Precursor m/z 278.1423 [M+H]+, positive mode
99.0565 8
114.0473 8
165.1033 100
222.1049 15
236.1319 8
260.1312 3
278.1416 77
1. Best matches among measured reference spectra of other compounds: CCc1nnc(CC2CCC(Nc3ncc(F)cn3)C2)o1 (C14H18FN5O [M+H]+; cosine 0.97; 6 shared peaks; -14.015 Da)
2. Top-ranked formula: C13H16FN5O
3. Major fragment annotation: 165.1033 C9H13N2O+, 114.0473 C4H5FN3+, 99.0565 C4H7N2O+
4. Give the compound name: 5-fluoro-N-[(1S,3R)-3-[(5-methyl-1,3,4-oxadiazol-2-yl)methyl]cyclopentyl]pyrimidin-2-amine
5. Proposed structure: Cc1nnc(CC2CCC(Nc3ncc(F)cn3)C2)o1
6. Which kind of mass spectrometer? Bruker timsTOF Pro 2
7. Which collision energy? 20 eV
